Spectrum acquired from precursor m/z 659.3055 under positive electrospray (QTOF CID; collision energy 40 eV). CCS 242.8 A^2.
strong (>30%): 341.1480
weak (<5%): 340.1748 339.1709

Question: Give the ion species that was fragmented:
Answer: [2M+Na]+
Question: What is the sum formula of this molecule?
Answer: C17H22N2O4
